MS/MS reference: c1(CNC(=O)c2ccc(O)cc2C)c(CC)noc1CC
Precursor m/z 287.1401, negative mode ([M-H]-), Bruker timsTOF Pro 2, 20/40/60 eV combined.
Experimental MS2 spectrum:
#Ion m/z,rel. int. [%],ion
92.0257,4,C6H4O-
98.0601,4,C5H8NO-
106.0419,7,C7H6O-
107.0498,81,C7H7O-
132.0455,26,C8H6NO-
149.0475,3,C8H7NO2-
150.0554,8,C8H8NO2-
153.1029,2,C8H13N2O-
287.1403,100,C16H19N2O3-
